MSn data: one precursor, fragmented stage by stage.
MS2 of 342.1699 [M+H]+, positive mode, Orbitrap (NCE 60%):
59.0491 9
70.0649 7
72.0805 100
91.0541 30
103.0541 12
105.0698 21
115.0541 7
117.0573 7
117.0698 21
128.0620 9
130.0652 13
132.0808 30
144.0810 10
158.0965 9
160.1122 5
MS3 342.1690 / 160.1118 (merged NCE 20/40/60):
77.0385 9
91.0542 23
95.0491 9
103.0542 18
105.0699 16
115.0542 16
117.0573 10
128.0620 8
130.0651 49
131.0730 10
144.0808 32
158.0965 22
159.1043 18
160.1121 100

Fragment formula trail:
C20H24NO4+, minus C9H10O4 gives C11H14N+
Based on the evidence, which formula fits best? C20H23NO4
Output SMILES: CC1CN(CCOc2cccc(C(=O)O)c2)CC(c2ccccc2)O1
